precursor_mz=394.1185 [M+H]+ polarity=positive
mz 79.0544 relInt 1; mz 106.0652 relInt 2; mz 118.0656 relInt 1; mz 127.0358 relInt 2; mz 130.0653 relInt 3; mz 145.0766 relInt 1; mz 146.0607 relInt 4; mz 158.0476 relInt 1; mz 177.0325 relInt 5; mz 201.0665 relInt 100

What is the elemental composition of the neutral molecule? C19H15F4N3O2. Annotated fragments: 201.0665 C11H9N2O2+; 177.0325 C8H5F4+. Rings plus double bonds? 12. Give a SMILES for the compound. Cc1ccc(-n2[nH]c(C(=O)NC(c3ccc(F)cc3)C(F)(F)F)cc2=O)cc1. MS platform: Bruker timsTOF Pro 2. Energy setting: 40 eV. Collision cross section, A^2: 197.1.
